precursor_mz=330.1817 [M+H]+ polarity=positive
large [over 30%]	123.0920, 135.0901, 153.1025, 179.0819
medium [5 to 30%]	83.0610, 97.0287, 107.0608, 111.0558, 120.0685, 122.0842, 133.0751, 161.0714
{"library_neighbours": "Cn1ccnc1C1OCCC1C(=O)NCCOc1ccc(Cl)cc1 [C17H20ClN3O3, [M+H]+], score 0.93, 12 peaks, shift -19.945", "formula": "C18H23N3O3", "fragments": "179.0819 C9H11N2O2+, 153.1025 C8H13N2O+, 135.0901 C8H11N2+, 123.0920 C7H11N2+, 122.0842 C7H10N2+", "smiles": "C(CNC(=O)C1CCOC1c1nccn1C)Oc1ccc(C)cc1", "instrument": "Bruker timsTOF Pro 2", "collision_energy": "40 eV", "ccs": "180.3"}
